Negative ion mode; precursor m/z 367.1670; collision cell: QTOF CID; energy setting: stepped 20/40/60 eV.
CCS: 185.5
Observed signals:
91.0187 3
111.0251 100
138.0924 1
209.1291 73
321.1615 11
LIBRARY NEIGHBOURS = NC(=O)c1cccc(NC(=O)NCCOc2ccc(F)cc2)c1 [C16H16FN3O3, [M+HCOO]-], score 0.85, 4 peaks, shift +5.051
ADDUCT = [M+HCOO]-
CANDIDATE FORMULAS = C14H28Cl2N4 (-0.9 ppm), C17H23FN2O3 (-1.5 ppm), C17H26ClF3 (+4.0 ppm), C13H27N2O5P (+9.4 ppm); 28 CHNOPSFCl formulas within 10 ppm
FORMULA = C17H23FN2O3
FRAGMENTS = 321.1615 C17H22FN2O3-, 209.1291 C11H17N2O2-, 111.0251 C6H4FO-
SMILES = CCNC(=O)C1(NC(=O)CCOc2ccc(F)cc2)CCCC1
